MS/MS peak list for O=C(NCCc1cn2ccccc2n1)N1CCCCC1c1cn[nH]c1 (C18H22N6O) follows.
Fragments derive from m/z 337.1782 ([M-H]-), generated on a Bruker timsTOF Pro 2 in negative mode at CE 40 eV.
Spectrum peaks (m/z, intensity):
106.054, 0.24
133.077, 0.10
134.025, 0.04
150.104, 0.77
176.083, 1.00
177.090, 0.05
